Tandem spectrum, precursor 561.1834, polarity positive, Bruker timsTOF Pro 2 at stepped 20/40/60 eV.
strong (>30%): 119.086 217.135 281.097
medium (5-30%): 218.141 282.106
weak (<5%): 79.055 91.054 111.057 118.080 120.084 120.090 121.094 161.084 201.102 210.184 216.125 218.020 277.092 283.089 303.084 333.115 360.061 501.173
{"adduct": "[2M+H]+", "neutral_mass": "280.0882", "formula": "C13H16N2O3S", "precursor_ion": "C26H33N4O6S2+", "fragments": "119.086 C9H11+, 91.054 C7H7+", "diagnostic_ions": "91.054 = benzyl/tropylium", "smiles": "Cc1ccc(C)c(CS(=O)(=O)Cc2nnc(C)o2)c1"}
